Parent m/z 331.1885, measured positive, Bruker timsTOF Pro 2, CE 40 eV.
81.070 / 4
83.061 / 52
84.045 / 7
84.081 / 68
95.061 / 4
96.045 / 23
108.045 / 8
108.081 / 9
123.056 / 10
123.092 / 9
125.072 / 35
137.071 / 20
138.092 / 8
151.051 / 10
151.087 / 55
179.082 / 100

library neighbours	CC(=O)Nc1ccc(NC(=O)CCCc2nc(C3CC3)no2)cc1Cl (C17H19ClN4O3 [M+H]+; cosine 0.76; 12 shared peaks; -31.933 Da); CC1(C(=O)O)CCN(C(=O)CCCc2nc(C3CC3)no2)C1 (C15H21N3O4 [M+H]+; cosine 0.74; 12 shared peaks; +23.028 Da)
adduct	[M+H]+
formula	C16H22N6O2
precursor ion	C16H23N6O2+
fragments	179.082 C9H11N2O2+, 151.087 C8H11N2O+, 151.051 C7H7N2O2+, 137.071 C7H9N2O+, 125.072 C6H9N2O+, 96.045 C5H6NO+, 84.081 C5H10N+, 83.061 C4H7N2+
smiles	O=C(CCCc1nc(C2CC2)no1)N1CCCC(n2cncn2)C1
